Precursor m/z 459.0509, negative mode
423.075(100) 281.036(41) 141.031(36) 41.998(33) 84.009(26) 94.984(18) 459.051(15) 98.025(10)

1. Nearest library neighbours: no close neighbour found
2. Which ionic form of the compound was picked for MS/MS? [M+Cl]-
3. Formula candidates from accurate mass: C18H15F3N4O3S (-0.5 ppm), C13H19ClF2N8S2 (-3.7 ppm), C11H19ClF6N2O6 (-4.9 ppm); 142 CHNOPSFCl formulas within 5 ppm
4. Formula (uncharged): C18H15F3N4O3S
5. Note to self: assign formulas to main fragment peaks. 423.075 C18H14F3N4O3S-, 281.036 C13H8F3N2S-, 141.031 C5H5N2O3-, 98.025 C4H4NO2-, 84.009 C3H2NO2-, 41.998 CNO-
6. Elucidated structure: Cc1nn(-c2cccc(C(F)(F)F)c2)c2sc(C(=O)NCC3CNC(=O)O3)cc12
7. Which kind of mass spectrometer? Orbitrap ID-X, MSn scans merged into one pseudo-MS2
8. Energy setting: NCE 15/20/40/60 merged
